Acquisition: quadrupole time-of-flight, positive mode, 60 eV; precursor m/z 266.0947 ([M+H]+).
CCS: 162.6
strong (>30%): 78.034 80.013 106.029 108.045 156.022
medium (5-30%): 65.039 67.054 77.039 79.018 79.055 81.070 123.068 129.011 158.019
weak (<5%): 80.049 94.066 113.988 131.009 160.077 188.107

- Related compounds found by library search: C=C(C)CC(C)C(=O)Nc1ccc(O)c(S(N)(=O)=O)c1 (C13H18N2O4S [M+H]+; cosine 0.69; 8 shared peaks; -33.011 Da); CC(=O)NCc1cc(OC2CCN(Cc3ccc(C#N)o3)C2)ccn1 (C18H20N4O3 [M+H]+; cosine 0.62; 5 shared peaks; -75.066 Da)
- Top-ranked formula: C14H16ClNO2
- What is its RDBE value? 7
- Top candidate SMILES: C(C(=O)Nc1ccc(OC)c(Cl)c1)C1C=CCC1
